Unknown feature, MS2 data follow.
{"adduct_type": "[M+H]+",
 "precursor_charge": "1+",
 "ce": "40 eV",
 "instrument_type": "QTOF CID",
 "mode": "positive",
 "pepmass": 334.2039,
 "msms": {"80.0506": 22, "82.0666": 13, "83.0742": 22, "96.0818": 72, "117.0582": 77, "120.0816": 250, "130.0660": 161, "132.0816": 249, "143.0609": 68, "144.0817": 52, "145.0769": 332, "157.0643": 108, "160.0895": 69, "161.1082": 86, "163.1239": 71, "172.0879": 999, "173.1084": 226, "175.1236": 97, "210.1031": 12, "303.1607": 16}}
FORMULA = C20H23N5
SMILES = Cc1cccc2c(NCC3CCN(C)C3c3cccnc3)ncnc12
